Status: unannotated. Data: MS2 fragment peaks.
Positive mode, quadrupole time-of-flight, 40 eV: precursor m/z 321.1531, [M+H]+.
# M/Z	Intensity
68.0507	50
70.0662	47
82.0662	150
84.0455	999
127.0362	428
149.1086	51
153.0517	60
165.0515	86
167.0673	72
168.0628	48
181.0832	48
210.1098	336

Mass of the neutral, [M+H]+ basis: 321.1531 - 1.0073 = 320.1458 Da
35 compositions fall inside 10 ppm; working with C16H18F2N4O (+3.0 ppm; RDBE 9).
Top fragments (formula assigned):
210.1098 C12H14F2N+, loss of C4H5N3O
167.0673 C10H9F2+, loss of C6H10N4O
165.0515 C10H7F2+, loss of C6H12N4O
153.0517 C9H7F2+, loss of C7H12N4O
127.0362 C7H5F2+, loss of C9H14N4O
84.0455 C4H6NO+, loss of C12H13F2N3
82.0662 C5H8N+, loss of C11H11F2N3O
Best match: Cn1cc(C(=O)N2CCC(Cc3ccc(F)c(F)c3)CC2)nn1 [C16H18F2N4O]
